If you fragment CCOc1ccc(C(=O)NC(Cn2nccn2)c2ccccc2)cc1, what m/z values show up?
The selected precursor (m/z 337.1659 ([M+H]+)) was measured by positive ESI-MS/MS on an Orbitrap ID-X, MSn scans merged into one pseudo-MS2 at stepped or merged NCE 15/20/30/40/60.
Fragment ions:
MINOR, 0-5% at m/z 95.0490 [C6H7O+] / 93.0334 [C6H5O+].
INTERMEDIATE, 5-30% at m/z 121.0393 / 111.0439 / 166.0862 [C9H12NO2+] / 337.1659 [C19H21N4O2+] / 268.1332 [C17H18NO2+].
DOMINANT, 30-100% at m/z 149.0595 [C9H9O2+] / 121.0282 [C7H5O2+] / 65.0385 [C5H5+].
